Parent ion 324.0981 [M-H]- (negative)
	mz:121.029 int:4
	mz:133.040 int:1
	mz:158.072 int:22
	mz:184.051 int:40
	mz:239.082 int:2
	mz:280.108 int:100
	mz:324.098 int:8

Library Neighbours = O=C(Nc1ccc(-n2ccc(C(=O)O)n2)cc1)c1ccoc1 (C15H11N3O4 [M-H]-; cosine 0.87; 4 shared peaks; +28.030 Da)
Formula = C17H15N3O4
Fragments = 280.108 C16H14N3O2-, 184.051 C10H6N3O-, 158.072 C9H8N3-
Smiles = Cc1ccc(CC(=O)Nc2cccc(-n3ccc(C(=O)O)n3)c2)o1
Instrument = Orbitrap ID-X
Collision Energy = NCE 20%
